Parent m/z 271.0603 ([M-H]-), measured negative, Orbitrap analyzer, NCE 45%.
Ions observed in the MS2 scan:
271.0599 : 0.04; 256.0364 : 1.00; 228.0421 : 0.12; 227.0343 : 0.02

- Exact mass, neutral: 272.0685
- Identify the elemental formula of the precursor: C15H11O5-
- Fragment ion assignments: 256.0364 C14H8O5-; 228.0421 C13H8O4-
- What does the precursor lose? CH3 (a methyl radical) to 256.0364
- Empirical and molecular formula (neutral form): C15H12O5
- Total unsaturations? 10
- Assigned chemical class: Organoheterocyclic compounds > Benzopyrans > 1-benzopyrans
- Predicted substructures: phenol; methoxy; benzene ring
- Compound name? Griseoxanthone C
- Structure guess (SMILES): COc1cc(O)c2c(=O)c3c(C)cc(O)cc3oc2c1
